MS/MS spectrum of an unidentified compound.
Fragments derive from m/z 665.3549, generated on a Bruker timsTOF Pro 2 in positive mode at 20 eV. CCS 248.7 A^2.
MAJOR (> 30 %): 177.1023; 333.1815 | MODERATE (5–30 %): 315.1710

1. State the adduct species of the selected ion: [2M+H]+
2. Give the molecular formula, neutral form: C18H24N2O4
3. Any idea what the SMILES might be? O=C1CCCN1c1cccc(NC(=O)CC(CC)(CC)C(=O)O)c1
4. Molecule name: 2,2-diethyl-3-{[3-(2-oxopyrrolidin-1-yl)phenyl]carbamoyl}propanoic acid
